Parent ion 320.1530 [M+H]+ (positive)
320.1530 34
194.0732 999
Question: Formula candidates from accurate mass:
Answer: C14H23ClFN3O2 (-1.8 ppm), C17H22ClN3O (+1.8 ppm), C7H20ClF2N9O (+3.1 ppm), C16H27Cl2NO (-3.9 ppm), C15H18FN5O2 (+4.0 ppm); 17 CHNOPSFCl formulas within 5 ppm
Question: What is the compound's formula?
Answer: C17H22ClN3O
Question: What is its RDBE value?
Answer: 8
Question: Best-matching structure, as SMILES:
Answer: CC(C)(C)c1nnc(CN2CCCC2c2ccccc2Cl)o1
Question: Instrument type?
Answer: Orbitrap ID-X
Question: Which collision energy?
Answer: NCE 20
